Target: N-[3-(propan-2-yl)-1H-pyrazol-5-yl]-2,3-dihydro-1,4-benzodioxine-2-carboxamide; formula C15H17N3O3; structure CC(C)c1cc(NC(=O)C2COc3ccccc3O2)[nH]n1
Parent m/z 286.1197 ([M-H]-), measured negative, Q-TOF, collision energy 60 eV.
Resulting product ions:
109.0297 100 C6H5O2-
93.0351 79 C6H5O-
108.0218 35 C4H2N3O-
134.0356 12 C6H4N3O-
135.0439 8 C8H7O2-
150.0670 6 C7H8N3O-
124.0875 5 C6H10N3-
91.0195 3 C6H3O-
121.0289 3 C7H5O2-
120.0564 2 C6H6N3-
CCS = 173.6
